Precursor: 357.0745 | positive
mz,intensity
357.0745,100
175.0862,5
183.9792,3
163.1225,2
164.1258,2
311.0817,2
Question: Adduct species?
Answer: [M+H]+
Question: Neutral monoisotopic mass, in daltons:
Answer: 356.0676
Question: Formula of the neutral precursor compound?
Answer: C17H13ClN4O3
Question: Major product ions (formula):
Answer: 183.9792 C7H3ClNO3+
Question: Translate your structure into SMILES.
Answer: Cc1cc(NC(=O)c2cc([N+](=O)[O-])ccc2Cl)n(-c2ccccc2)n1
Question: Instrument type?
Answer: Orbitrap ID-X
Question: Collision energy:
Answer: NCE 20
